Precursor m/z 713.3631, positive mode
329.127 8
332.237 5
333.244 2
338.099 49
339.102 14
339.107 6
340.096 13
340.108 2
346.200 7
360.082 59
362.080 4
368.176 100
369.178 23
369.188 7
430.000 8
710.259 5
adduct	[2M+Na]+
formula	C19H24FN3O2
rdbe	9
instrument	Bruker timsTOF Pro 2
collision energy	20 eV
ccs	255.6
